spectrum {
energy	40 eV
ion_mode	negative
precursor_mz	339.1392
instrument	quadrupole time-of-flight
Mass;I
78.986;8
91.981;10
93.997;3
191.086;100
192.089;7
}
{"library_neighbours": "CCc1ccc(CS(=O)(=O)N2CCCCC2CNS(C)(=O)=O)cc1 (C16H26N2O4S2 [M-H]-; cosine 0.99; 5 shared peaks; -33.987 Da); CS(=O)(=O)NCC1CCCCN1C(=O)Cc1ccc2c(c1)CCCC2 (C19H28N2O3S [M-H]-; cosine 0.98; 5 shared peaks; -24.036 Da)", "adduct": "[M-H]-", "formula": "C16H24N2O4S", "fragments": "191.086 C7H15N2O2S-; 91.981 CH2NO2S-; 78.986 CH3O2S-", "groups": "amide; methoxy; sulfonamide; benzene ring; piperidine", "smiles": "COc1ccccc1CC(=O)N1CCCCC1CNS(C)(=O)=O", "name": "N-({1-[2-(2-methoxyphenyl)acetyl]piperidin-2-yl}methyl)methanesulfonamide"}
